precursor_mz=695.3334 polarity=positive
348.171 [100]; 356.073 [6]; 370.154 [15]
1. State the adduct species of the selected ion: [2M+H]+
2. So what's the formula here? C21H21N3O2
3. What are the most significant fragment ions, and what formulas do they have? 348.171 C21H22N3O2+
4. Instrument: Bruker timsTOF Pro 2
5. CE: 20 eV
6. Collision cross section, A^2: 252.8
